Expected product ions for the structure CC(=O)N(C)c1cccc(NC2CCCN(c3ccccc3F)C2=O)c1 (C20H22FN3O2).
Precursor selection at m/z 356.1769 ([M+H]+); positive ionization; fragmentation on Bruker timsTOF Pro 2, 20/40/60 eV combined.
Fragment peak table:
95.0295:23[C6H4F+] 106.0654:28[C7H8N+] 121.0766:35[C7H9N2+] 122.0403:133[C7H5FN+] 122.0840:72[C7H10N2+] 130.0653:43[C9H8N+] 144.0803:67[C10H10N+] 145.0783:39 146.0846:22 148.0562:21[C9H7FN+] 159.0925:65 160.0987:35[C10H12N2+] 162.0917:211[C10H12NO+] 164.0874:999[C10H11FN+] 173.1075:62[C11H13N2+] 175.1232:54[C11H15N2+] 217.1340:500[C13H17N2O+] 338.1668:22[C20H21FN3O+] 356.1773:386[C20H23FN3O2+]
